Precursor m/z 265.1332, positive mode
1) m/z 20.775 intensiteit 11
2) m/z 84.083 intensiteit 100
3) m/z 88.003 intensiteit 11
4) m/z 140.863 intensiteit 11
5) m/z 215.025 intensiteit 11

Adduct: [M+H-CH3OH]+
Formula: C15H21FN2O3
Fragments: 84.083 C5H10N+
Smiles: COC(CNC(=O)N1CCCC1CO)c1ccc(F)cc1
Instrument: Bruker timsTOF Pro 2
Collision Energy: 40 eV
Ccs: 167.8
